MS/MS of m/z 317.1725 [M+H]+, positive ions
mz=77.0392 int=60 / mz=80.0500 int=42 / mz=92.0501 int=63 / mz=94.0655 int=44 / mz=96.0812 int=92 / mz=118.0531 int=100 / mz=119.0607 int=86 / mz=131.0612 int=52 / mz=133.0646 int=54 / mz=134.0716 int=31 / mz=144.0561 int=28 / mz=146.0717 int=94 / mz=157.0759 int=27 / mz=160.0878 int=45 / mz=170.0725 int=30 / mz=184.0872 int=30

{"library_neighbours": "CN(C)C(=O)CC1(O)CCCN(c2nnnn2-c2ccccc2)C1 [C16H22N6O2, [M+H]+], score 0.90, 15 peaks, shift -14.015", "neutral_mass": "316.1648", "formula": "C15H20N6O2", "diagnostic_ions": "77.0392 = phenyl", "rdbe": "9", "smiles": "n1nc(N2CCCC(O)(CC(=O)NC)C2)n(-c2ccccc2)n1", "instrument": "Bruker timsTOF Pro 2", "collision_energy": "60 eV", "ccs": "171.2"}
